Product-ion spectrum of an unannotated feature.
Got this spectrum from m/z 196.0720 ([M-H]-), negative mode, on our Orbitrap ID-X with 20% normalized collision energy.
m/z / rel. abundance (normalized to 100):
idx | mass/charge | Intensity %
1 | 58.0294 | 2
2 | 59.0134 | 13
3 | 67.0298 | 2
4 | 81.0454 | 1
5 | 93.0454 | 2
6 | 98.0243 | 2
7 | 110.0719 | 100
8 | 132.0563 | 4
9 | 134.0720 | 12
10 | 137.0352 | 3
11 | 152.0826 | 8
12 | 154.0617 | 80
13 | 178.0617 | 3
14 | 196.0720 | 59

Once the [M-H]- adduct is accounted for, M = 196.0720 + 1.0073 = 197.0793 Da.
Filtering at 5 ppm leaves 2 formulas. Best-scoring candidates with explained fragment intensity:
C6H13F2N3S -2.8 ppm, 44%
C8H11N3O3 -3.9 ppm, 100%
m/z 154.0617 cannot arise from C6H13F2N3S, but from C8H11N3O3 it is readily C6H8N3O2-.
Chosen: C8H11N3O3. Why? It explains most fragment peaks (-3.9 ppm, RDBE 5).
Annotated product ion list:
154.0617 C6H8N3O2-, loss of ketene (C2H2O)
152.0826 C7H10N3O-, loss of carbon dioxide (CO2)
134.0720 C7H8N3-, loss of CH2O3
132.0563 C7H6N3-, loss of CH4O3
110.0719 C5H8N3-, loss of C3H2O3
59.0134 C2H3O2-, loss of C6H7N3O; acetate or sugar cross-ring ion
Which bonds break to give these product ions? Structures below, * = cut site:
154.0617 *NC(Cc1cnc[nH]1)C(=O)O
152.0826 *C(Cc1cnc[nH]1)NC(C)=O
110.0719 *NC(*)Cc1cnc[nH]1
59.0134 *C(*)C(=O)O
Which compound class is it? Carboxylic acids and derivatives / Amino acids, peptides, and analogues
Record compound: N-Acetyl-L-histidine [C8H11N3O3] CC(=O)NC(Cc1cnc[nH]1)C(=O)O
